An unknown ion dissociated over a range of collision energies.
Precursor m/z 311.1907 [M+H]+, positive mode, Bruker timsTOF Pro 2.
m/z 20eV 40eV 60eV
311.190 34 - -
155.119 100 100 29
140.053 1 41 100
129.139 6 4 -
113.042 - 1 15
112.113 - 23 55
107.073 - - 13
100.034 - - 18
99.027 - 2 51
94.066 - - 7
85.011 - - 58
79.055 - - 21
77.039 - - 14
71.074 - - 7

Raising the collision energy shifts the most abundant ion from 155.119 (C8H15N2O+) to 140.053 (C7H10NS+).
fragments	155.119 C8H15N2O+, 140.053 C7H10NS+, 112.113 C7H14N+, 79.055 C6H7+, 77.039 C6H5+
formula	C15H26N4OS
smiles	CC(C)c1csc(CNC(=O)NC2CCC(N(C)C)C2)n1
name	1-[3-(dimethylamino)cyclopentyl]-3-{[4-(propan-2-yl)-1,3-thiazol-2-yl]methyl}urea
